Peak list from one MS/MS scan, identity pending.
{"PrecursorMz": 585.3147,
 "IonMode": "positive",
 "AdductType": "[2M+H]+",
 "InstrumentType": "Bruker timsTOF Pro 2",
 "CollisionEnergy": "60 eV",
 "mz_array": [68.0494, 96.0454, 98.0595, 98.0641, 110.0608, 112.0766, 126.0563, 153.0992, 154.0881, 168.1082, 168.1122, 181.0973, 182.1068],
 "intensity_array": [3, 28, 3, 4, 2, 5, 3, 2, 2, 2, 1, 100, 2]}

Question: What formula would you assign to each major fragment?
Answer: 181.0973 C9H13N2O2+, 96.0454 C5H6NO+
Question: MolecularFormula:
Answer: C14H20N4O3
Question: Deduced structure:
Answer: Cc1cc(CN2CCOCC2c2nnc(C(C)C)o2)on1
